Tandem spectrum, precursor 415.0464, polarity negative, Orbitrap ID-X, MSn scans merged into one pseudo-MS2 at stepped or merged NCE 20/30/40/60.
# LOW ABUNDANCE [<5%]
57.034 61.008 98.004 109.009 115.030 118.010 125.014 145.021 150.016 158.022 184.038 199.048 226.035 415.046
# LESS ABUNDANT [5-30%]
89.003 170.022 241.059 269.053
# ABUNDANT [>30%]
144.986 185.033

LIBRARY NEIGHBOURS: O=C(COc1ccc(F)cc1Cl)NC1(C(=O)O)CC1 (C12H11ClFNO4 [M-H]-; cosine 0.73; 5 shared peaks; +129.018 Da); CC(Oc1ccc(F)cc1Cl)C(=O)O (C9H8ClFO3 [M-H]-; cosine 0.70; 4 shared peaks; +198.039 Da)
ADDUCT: [M-H]-
CANDIDATE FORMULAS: C21H12ClF3N2O2 (-0.6 ppm), C15H18FN4O3PS2 (-1.3 ppm), C18H17N4O2PS2 (+1.5 ppm), C18H13ClF4N2O3 (-3.4 ppm); 154 CHNOPSFCl formulas within 5 ppm
FORMULA: C18H13ClF4N2O3
FRAGMENTS: 185.033 C8H4F3N2-; 170.022 C8H3F3N-; 144.986 C6H3ClFO-; 89.003 C6HO-; 57.034 C3H5O-
NAME: S-23
SMILES: CC(O)(COc1ccc(Cl)c(F)c1)C(=O)Nc1ccc(C#N)c(C(F)(F)F)c1
